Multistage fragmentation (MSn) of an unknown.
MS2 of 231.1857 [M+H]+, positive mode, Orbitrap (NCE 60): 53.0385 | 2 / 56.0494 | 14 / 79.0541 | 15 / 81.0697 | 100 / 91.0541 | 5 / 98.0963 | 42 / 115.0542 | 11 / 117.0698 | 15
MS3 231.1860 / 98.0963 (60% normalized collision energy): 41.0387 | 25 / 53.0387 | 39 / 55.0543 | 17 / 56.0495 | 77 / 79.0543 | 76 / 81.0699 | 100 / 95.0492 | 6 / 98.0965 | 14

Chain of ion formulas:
C15H23N2+, minus C9H11N gives C6H12N+
FORMULA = C15H22N2
SMILES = NC1CCC(NC2CC2c2ccccc2)CC1
NAME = Iadademstat
